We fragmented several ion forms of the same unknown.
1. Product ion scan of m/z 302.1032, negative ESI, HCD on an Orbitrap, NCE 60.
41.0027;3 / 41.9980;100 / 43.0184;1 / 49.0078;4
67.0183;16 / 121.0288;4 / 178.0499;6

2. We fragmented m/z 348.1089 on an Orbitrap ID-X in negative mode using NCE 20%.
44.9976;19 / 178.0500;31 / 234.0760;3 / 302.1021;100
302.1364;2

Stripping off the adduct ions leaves 303.1105 from 302.1032 as [M-H]-, 303.1107 from 348.1089 as [M+HCOO]-.
{"formula": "C16H17NO5", "fragments": "from the [M-H]- precursor, 67.0183 C4H3O-; 49.0078 C4H-; 41.9980 CNO-; 41.0027 C2HO-", "smiles": "COC(=O)c1ccc(C(=O)NCCC(O)c2ccco2)cc1"}
